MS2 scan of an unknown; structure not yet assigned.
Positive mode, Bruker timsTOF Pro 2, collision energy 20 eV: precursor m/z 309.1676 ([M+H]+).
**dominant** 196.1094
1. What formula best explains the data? C13H20N6O3
2. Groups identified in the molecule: tertiary amine, morpholine
3. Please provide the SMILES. Cc1noc(C2CN(Cc3nc(N(C)C)no3)CC(C)O2)n1
